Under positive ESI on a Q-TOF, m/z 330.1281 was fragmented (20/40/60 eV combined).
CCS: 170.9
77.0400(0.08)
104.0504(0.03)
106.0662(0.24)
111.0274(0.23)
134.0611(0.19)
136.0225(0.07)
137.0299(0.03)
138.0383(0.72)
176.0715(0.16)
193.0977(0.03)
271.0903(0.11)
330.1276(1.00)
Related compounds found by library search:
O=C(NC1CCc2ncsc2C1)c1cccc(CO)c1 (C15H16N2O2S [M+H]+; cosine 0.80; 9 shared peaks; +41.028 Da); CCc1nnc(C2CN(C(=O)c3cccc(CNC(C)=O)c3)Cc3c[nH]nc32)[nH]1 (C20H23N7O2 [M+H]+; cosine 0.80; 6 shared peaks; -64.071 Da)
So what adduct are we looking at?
[M+H]+
Which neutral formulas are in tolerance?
C17H19N3O2S (+3.1 ppm), C10H16FN9OS (+7.8 ppm), C9H18ClF2N7O2 (+9.0 ppm); 53 CHNOPSFCl formulas within 10 ppm
Best-fit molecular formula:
C17H19N3O2S
Which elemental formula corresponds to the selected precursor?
C17H20N3O2S+
Which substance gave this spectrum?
4-(acetamidomethyl)-N-[(6S)-4,5,6,7-tetrahydro-1,3-benzothiazol-6-yl]benzamide
Can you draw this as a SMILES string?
CC(=O)NCc1ccc(C(=O)NC2CCc3ncsc3C2)cc1
